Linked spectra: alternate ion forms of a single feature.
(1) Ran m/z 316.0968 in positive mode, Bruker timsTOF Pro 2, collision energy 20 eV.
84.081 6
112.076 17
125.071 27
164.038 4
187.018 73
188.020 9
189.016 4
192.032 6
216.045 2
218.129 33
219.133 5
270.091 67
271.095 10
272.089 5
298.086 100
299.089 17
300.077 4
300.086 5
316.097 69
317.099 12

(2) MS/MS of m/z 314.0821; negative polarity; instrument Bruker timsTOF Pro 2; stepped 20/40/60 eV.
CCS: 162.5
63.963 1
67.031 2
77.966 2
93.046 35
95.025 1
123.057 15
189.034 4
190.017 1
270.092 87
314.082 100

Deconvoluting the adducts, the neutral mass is 315.0895 from 316.0968 as [M+H]+, 315.0894 from 314.0821 as [M-H]-.
formula: C12H17N3O5S
fragments: from the [M-H]- precursor, 270.092 C11H16N3O3S-; 189.034 C6H9N2O3S-; 123.057 C6H7N2O-; 93.046 C5H5N2-
name: 1-{5H,6H,7H-pyrazolo[3,2-b][1,3]oxazine-3-sulfonyl}piperidine-3-carboxylic acid
smiles: O=C(O)C1CCCN(S(=O)(=O)c2cnn3c2OCCC3)C1
